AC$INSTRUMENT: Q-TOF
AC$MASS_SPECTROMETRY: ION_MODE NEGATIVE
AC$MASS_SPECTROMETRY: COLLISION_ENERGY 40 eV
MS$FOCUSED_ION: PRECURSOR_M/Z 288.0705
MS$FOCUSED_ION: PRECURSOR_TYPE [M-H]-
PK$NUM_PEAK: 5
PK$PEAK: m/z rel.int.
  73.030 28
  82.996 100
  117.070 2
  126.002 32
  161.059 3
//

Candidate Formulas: C15H15NO3S (+1.8 ppm), C10H22Cl2NO2P (+4.3 ppm), C9H17F2NO5S (-6.1 ppm); 37 CHNOPSFCl formulas within 10 ppm
Formula: C15H15NO3S
Smiles: C(=O)(O)C(C)C(NC(=O)c1cccs1)c1ccccc1
